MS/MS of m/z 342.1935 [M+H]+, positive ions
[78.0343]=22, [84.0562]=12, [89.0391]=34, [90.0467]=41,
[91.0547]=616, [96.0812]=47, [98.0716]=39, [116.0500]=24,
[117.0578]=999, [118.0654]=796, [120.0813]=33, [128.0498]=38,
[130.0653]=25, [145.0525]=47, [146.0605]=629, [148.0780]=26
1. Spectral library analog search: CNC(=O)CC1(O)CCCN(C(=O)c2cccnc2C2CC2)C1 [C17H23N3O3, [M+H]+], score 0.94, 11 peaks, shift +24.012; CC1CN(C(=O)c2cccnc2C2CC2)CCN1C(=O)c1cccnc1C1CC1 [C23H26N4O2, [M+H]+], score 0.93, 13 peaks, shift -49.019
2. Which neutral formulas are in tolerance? C13H26F3N5S (+0.4 ppm), C18H23N5O2 (+3.1 ppm), C16H33Cl2NO2 (-7.7 ppm); 30 CHNOPSFCl formulas within 10 ppm
3. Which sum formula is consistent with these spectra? C18H23N5O2
4. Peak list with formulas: 146.0605 C9H8NO+; 118.0654 C8H8N+; 117.0578 C8H7N+
5. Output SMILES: Cn1cnnc1CC1(O)CCCN(C(=O)c2cccnc2C2CC2)C1
6. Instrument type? Bruker timsTOF Pro 2
7. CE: 60 eV
8. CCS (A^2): 181.0
